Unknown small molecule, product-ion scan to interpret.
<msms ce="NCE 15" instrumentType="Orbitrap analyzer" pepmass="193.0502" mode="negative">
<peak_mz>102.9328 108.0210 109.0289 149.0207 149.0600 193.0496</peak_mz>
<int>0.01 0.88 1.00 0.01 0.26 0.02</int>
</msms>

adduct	[M-H]-
fragments	149.0600 C9H9O2-, 109.0289 C6H5O2-, 108.0210 C6H4O2-
neutral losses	CO2 (carbon dioxide) to 149.0600
formula	C10H10O4
groups	carboxylic acid; benzene ring
smiles	O=C(O)CC1COc2ccccc2O1
